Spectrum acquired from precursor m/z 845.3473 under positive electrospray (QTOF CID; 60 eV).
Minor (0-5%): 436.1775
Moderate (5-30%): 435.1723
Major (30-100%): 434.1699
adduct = [2M+Na]+
neutral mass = 411.1794
formula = C22H25N3O5
